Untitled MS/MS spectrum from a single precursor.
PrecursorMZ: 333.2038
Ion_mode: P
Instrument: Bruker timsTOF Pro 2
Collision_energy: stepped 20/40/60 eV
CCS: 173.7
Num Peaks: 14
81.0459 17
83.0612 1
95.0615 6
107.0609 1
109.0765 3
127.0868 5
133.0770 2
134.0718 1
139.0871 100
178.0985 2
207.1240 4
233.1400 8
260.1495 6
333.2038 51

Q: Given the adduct [M+H]+, what is the neutral mass? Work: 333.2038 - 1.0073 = 332.1965 Da.
26 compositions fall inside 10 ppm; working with C16H24N6O2 (+1.4 ppm; RDBE 8).
Candidate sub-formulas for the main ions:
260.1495 C13H18N5O+, loss of C3H7NO
233.1400 C12H17N4O+, loss of C4H8N2O
139.0871 C7H11N2O+, loss of C9H14N4O
95.0615 C5H7N2+, loss of C11H18N4O2
81.0459 C4H5N2+, loss of C12H20N4O2
Give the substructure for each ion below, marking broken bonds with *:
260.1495 *C(NCc1cnn(CCOC)c1)C(*)c1ccnn1C
139.0871 *Cc1cnn(CCOC)c1
81.0459 *c1ccnn1C
Formula C16H24N6O2 - structure COCCn1cc(CNC2CC(=O)N(C)C2c2ccnn2C)cn1.
